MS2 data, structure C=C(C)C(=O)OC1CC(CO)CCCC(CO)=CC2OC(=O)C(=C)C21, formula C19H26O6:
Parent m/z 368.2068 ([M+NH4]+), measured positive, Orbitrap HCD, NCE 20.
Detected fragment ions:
strong (>30%): 183.1172 201.1278 229.1228 247.1332
medium (5-30%): 171.1172 199.1121 211.1122 217.1229
